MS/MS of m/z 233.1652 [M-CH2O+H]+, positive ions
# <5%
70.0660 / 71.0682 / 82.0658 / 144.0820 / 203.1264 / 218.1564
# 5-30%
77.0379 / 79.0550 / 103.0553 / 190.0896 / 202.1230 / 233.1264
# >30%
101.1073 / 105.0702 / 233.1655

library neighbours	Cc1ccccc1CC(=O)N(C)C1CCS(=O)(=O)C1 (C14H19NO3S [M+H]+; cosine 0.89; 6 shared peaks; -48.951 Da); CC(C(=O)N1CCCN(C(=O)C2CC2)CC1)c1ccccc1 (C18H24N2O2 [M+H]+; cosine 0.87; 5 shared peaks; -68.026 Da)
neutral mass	262.1681
formula	C15H22N2O2
groups	amide; methoxy; secondary amine; benzene ring
smiles	C1CCCC1(NCc1cccc(OC)c1C)C(N)=O
name	1-{[(3-methoxy-2-methylphenyl)methyl]amino}cyclopentane-1-carboxamide
instrument	Bruker timsTOF Pro 2
collision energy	20/40/60 eV combined
ccs	151.5
